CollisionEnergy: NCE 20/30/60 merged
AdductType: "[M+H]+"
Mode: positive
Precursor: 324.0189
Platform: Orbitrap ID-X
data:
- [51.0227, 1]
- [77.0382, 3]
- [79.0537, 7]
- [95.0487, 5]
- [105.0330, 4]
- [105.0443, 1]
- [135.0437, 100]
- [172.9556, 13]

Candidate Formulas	C15H11Cl2NO3 (+0.1 ppm), C10H10FNO8S (+1.6 ppm), C12H7FN3O5P (+2.8 ppm), C9H12Cl2N5O2P (+3.3 ppm), C9H6ClN9OS (+3.6 ppm); 40 CHNOPSFCl formulas within 5 ppm
Formula	C15H11Cl2NO3
Fragments	172.9556 C7H3Cl2O+; 135.0437 C8H7O2+; 105.0330 C7H5O+; 95.0487 C6H7O+; 79.0537 C6H7+
Class	Benzene and substituted derivatives / Benzoic acids and derivatives
Name	Alda-1
Smiles	c1cc(CNC(=O)c2c(Cl)cccc2Cl)cc2c1OCO2
